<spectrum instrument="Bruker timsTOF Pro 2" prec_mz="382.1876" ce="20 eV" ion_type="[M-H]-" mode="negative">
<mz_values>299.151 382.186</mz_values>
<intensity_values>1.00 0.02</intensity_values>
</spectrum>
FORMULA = C20H25N5O3
SMILES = COc1ccc(C(=O)Nc2c[nH]nc2C2CCCN(C(=O)NC3CC3)C2)cc1
